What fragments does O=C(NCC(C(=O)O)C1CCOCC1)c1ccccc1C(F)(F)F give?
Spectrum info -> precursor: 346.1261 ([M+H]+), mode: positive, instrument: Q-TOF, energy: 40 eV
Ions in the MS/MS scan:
+++ 30-100%: 95.0500,173.0220. ++ 5-30%: 93.0707,97.0655,139.0765,145.0269. + 0-5%: 77.0395,81.0704,91.0551,95.0865,111.0810,130.0295,170.0425.
